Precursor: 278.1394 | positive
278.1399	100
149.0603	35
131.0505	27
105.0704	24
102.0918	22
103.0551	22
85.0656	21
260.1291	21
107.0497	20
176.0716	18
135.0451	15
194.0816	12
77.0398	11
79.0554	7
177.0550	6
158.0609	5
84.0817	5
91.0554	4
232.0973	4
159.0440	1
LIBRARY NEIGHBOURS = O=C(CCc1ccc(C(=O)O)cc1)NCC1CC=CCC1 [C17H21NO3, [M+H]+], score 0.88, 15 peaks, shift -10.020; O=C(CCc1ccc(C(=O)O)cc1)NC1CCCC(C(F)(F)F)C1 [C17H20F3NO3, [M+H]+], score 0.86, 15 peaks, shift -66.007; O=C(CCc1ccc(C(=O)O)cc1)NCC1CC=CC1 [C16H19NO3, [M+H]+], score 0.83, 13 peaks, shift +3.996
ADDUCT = [M+H]+
CANDIDATE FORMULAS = C12H20FNO5 (-1.5 ppm), C15H19NO4 (+2.6 ppm), C15H20ClN3 (-8.8 ppm), C6H18F3N7S (+8.9 ppm); 16 CHNOPSFCl formulas within 10 ppm
FORMULA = C15H19NO4
PRECURSOR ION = C15H20NO4+
FRAGMENTS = 149.0603 C9H9O2+, 131.0505 C9H7O+, 105.0704 C8H9+, 103.0551 C8H7+, 102.0918 C5H12NO+
SMILES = CC1(NC(=O)CCc2ccc(C(=O)O)cc2)CCOC1
INSTRUMENT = Bruker timsTOF Pro 2
COLLISION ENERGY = stepped 20/40/60 eV
